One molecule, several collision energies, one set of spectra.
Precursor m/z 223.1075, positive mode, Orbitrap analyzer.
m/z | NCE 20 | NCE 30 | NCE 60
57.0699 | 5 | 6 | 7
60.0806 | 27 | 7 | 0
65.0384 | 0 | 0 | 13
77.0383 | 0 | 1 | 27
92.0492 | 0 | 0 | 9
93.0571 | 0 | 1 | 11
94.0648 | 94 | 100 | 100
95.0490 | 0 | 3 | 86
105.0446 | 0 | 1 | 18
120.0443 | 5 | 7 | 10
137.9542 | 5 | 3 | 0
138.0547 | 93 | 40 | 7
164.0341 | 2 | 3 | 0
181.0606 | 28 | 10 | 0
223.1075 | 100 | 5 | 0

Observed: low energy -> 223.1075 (C11H15N2O3+) base peak; high energy -> 94.0648 (C6H8N+) base peak.
ADDUCT: [M+H]+
FRAGMENTS: 181.0606 C8H9N2O3+; 138.0547 C7H8NO2+; 120.0443 C7H6NO+; 105.0446 C6H5N2+; 95.0490 C6H7O+; 94.0648 C6H8N+; 93.0571 C6H7N+; 77.0383 C6H5+
FORMULA: C11H14N2O3
SMILES: CC(C)NC(=O)Nc1ccc(C(=O)O)cc1
